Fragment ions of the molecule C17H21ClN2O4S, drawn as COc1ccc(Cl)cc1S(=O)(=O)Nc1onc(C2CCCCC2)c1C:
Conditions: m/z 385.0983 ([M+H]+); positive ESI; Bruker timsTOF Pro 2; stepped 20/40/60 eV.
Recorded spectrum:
strong (>30%): 385.099 [C17H22ClN2O4S+]
medium (5-30%): 77.039 [C6H5+] 83.086 [C6H11+] 95.086 111.000 [C6H4Cl+] 112.064 [C5H8N2O+] 113.016 [C6H6Cl+] 125.072 [C6H9N2O+] 136.113 [C9H14N+] 142.019 163.124 [C10H15N2+] 164.108 [C10H14NO+] 180.126 [C10H16N2O+] 188.978 [C7H6ClO2S+] 204.973 [C7H6ClO3S+]
weak (<5%): 158.967 [C6H4ClOS+]
